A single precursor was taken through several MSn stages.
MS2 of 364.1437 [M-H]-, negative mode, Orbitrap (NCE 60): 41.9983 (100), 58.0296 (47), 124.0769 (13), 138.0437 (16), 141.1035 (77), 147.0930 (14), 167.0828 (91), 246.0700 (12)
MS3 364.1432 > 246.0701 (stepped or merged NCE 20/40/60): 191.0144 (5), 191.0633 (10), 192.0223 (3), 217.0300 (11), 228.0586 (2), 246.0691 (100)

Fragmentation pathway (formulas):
C18H23ClN3O3- -(C4H10N2O2)-> C14H13ClNO-
FORMULA	C18H24ClN3O3
SMILES	CNC(=O)C1(NC(=O)CC(NC(C)=O)c2ccc(Cl)cc2)CCCC1
